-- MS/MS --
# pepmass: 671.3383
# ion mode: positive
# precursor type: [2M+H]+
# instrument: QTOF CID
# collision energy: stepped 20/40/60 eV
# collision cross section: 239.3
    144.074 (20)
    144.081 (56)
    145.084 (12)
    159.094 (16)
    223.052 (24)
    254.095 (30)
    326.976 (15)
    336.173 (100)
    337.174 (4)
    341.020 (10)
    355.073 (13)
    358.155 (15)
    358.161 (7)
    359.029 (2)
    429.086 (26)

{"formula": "C17H25N3O2S", "smiles": "CN(C1CCCCC1)S(=O)(=O)NCCc1c[nH]c2ccccc12"}
